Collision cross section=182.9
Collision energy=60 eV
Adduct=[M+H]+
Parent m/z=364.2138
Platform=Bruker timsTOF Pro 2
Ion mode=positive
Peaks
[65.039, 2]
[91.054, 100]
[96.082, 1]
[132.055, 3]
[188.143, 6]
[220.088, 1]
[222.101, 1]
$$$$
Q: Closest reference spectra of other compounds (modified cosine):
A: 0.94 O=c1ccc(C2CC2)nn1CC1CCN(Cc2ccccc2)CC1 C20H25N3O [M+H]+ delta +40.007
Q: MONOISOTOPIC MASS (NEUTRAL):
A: 363.2059
Q: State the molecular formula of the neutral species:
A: C21H25N5O
Q: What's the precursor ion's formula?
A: C21H26N5O+
Q: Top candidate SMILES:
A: CC1(C(=O)NCc2nc3cccnc3[nH]2)CCN(Cc2ccccc2)CC1
